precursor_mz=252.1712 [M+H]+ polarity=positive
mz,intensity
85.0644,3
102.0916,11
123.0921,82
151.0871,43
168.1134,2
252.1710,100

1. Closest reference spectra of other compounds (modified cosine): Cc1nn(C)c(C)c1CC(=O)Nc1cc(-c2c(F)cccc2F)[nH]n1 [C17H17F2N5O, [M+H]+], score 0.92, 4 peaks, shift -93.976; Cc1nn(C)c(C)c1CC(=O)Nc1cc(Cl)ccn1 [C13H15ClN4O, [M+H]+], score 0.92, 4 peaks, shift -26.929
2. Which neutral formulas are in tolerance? C13H21N3O2 (+2.2 ppm), C11H26NO3P (-4.4 ppm), C12H26ClNO2 (-5.1 ppm); 5 CHNOPSFCl formulas within 10 ppm
3. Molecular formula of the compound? C13H21N3O2
4. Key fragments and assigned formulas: 151.0871 C8H11N2O+; 123.0921 C7H11N2+; 102.0916 C5H12NO+
5. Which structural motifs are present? amide; pyrazole
6. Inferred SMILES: Cc1nn(C)c(C)c1CC(=O)NCC1CCCO1
7. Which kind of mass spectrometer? Bruker timsTOF Pro 2
8. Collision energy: 20 eV
9. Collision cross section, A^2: 164.9
